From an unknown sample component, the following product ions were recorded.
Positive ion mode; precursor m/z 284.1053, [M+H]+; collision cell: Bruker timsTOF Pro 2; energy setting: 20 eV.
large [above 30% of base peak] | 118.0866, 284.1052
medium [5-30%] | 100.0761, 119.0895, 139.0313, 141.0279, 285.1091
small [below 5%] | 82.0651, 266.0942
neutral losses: H2O (water) to 266.0942
formula: C14H18ClNO3
smiles: C(O)C1CC(O)CN1C(=O)Cc1cccc(C)c1Cl
name: 2-(2-chloro-3-methylphenyl)-1-[(2S,4R)-4-hydroxy-2-(hydroxymethyl)pyrrolidin-1-yl]ethan-1-one
